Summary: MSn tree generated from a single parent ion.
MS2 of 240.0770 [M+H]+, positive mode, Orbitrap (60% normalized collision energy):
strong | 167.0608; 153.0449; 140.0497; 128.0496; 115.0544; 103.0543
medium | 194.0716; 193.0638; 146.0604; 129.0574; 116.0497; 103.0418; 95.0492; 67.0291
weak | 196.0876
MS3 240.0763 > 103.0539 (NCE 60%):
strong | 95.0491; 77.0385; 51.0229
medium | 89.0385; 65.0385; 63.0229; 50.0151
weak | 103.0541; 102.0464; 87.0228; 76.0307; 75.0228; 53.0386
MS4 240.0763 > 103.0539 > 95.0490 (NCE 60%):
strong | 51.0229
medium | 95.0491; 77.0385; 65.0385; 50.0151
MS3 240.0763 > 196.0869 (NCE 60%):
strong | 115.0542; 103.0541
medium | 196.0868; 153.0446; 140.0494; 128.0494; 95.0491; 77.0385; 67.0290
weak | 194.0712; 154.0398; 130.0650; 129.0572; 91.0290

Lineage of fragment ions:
C13H10N3O2+ -(CO2)-> C12H10N3+
{"formula": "C13H9N3O2", "smiles": "O=C(O)c1cc2nccc(-c3ccccc3)n2n1"}
